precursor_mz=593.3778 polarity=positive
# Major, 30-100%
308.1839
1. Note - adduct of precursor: [2M+Na]+
2. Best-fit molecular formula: C15H27NO4
3. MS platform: Bruker timsTOF Pro 2
4. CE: 60 eV
5. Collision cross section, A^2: 248.6
